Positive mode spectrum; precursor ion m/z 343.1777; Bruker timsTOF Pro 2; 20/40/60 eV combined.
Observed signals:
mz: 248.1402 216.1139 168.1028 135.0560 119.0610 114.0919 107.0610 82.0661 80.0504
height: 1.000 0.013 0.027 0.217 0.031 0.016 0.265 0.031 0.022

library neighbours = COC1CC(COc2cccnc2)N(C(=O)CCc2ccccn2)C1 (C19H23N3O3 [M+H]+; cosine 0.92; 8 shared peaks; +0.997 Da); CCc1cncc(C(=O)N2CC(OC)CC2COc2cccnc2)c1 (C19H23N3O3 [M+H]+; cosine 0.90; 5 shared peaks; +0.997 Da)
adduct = [M+H]+
candidate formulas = C18H22N4O3 (+3.6 ppm), C13H23ClN8O (+6.1 ppm), C15H26N4O3S (-6.2 ppm), C15H23F5N2O (-7.7 ppm); 46 CHNOPSFCl formulas within 10 ppm
formula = C18H22N4O3
precursor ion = C18H23N4O3+
fragments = 248.1402 C13H18N3O2+, 135.0560 C7H7N2O+, 107.0610 C6H7N2+
smiles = COC1CC(COc2cccnc2)N(C(=O)CCc2ccncn2)C1
